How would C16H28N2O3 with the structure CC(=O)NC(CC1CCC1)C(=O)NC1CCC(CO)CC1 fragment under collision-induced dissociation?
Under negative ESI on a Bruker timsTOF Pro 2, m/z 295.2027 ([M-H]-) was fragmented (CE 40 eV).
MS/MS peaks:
96.0457;2.6 C5H6NO-
124.0754;6.5 C7H10NO-
126.0918;5.0 C7H12NO-
141.1029;49.5 C7H13N2O-
165.1031;2.5 C9H13N2O-
183.1133;6.1 C9H15N2O2-
190.1224;6.6 C12H16NO-
208.1342;13.8 C12H18NO2-
218.1543;5.5 C14H20NO-
235.1822;65.4 C14H23N2O-
236.1643;4.9 C14H22NO2-
253.1924;100.0 C14H25N2O2-
